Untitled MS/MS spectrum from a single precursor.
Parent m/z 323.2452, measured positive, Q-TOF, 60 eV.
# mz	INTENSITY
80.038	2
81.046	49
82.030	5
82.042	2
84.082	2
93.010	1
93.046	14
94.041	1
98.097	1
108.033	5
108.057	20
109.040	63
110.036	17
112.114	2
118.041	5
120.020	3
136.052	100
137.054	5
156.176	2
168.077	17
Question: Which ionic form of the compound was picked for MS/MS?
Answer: [M+H]+
Question: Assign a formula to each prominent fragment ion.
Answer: 168.077 C7H10N3O2+, 136.052 C6H6N3O+, 118.041 C6H4N3+, 110.036 C4H4N3O+, 109.040 C5H5N2O+, 108.057 C5H6N3+, 93.046 C5H5N2+, 81.046 C4H5N2+
Question: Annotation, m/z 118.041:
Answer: C6H4N3+
Question: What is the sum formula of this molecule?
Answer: C17H30N4O2
Question: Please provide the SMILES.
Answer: COCCn1cc(NC(=O)N2CCCC(C(C)(C)C)CC2)cn1
